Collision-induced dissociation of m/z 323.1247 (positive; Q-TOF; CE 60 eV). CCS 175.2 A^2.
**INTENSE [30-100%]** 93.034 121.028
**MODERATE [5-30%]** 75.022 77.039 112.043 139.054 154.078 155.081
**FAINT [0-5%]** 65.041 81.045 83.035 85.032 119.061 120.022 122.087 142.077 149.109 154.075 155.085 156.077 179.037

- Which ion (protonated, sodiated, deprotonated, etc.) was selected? [M+H]+
- Chemical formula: C15H18N2O6
- MS2 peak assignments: 155.081 C7H11N2O2+, 121.028 C7H5O2+, 93.034 C6H5O+, 77.039 C6H5+, 75.022 C6H3+
- Which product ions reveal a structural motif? 77.039 = phenyl
- What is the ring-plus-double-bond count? 8
- Which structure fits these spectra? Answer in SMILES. CNC(=O)C1CN(C(=O)c2ccc(OCC(=O)O)cc2)CCO1
